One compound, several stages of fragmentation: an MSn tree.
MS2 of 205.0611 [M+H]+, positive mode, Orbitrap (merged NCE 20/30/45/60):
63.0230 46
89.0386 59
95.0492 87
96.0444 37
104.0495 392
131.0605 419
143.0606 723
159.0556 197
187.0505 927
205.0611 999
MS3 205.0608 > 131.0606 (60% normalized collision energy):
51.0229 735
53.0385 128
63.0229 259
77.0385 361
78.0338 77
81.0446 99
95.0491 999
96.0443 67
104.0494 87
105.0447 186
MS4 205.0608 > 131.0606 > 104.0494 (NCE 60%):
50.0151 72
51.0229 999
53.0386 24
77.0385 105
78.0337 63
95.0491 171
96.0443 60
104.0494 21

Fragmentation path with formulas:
C10H9N2O3+ -(C2H2O3)-> C8H7N2+ -(CHN)-> C7H6N+
{"formula": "C10H8N2O3", "smiles": "c1cc(O)c(C(=O)O)cc1-n1ccnc1"}
